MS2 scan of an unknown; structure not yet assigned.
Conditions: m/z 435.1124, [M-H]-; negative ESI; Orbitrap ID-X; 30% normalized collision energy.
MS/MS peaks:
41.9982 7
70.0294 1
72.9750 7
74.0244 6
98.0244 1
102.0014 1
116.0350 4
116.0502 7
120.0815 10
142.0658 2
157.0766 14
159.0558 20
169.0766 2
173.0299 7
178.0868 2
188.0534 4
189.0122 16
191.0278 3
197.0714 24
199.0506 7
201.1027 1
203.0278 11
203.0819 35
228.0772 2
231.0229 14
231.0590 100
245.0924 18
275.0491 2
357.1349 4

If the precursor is [M-H]-, then M = 435.1124 + 1.0073 = 436.1197 Da.
The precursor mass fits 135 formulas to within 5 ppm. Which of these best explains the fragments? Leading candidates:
C18H24F3N2O3PS -0.1 ppm, 98%
C16H21N8O3PS +0.4 ppm, 99%
C19H24ClF3N2O2S -0.5 ppm, 99%
C17H20F4N4O3S +1.0 ppm, 99%
C22H20N4O4S -1.9 ppm, 99%
Rather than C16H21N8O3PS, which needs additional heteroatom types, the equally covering C22H20N4O4S is selected (-1.9 ppm, RDBE 15).
Assign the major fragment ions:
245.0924 C13H13N2O3-, loss of C9H6N2OS
231.0229 C11H7N2O2S-, loss of C11H12N2O2
203.0278 C10H7N2OS-, loss of C12H12N2O3
189.0122 C9H5N2OS-, loss of C13H14N2O3
116.0502 C8H6N-, loss of C14H13N3O4S
74.0244 C2H4NO2-, loss of C20H15N3O2S; glycinate
41.9982 CNO-, loss of C21H19N3O3S; cyanate
Give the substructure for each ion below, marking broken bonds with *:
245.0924 *CC(=O)NC(Cc1c[nH]c2ccccc12)C(=O)O
231.0229 *C(=O)CCSc1nc(=O)c2ccccc2[nH]1
203.0278 *CCSc1nc(=O)c2ccccc2[nH]1
189.0122 *CSc1nc(=O)c2ccccc2[nH]1
What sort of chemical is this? Organic acids and derivatives > Carboxylic acids and derivatives
Structure: O=C(CCSc1nc(=O)c2ccccc2[nH]1)NC(Cc1c[nH]c2ccccc12)C(=O)O (C22H20N4O4S).
Heads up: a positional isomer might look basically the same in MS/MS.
